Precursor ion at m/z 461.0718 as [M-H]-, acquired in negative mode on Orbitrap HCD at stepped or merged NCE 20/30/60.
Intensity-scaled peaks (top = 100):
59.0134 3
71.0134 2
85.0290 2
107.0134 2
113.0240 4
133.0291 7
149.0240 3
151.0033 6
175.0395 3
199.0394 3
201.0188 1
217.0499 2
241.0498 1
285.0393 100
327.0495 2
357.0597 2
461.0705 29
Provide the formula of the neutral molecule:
C21H18O12
Annotation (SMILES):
O=C(O)C1OC(Oc2cc(O)c3c(=O)cc(-c4ccc(O)c(O)c4)oc3c2)C(O)C(O)C1O
Which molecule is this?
Luteolin-7-glucuronide
